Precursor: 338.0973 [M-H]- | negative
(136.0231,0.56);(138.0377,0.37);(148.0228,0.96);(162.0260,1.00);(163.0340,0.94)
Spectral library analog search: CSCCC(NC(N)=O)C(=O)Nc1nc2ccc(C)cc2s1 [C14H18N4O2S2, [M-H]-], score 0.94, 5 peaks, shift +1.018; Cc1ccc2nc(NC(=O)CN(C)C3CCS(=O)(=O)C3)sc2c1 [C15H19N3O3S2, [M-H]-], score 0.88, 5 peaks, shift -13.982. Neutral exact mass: 339.1041. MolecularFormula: C18H17N3O2S. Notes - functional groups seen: amide, benzene ring, thiazole. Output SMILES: Cc1ccc2nc(NC(=O)CNC(=O)Cc3ccccc3)sc2c1. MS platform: Bruker timsTOF Pro 2. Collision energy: 60 eV. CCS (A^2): 187.7.
